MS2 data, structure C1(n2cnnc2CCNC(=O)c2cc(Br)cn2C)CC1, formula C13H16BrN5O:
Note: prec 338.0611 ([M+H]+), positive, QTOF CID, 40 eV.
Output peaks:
# m/z,intensidade
96.055,0.02
136.088,0.35
157.960,0.08
179.093,0.28
185.955,1.00
Collision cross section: 173.6
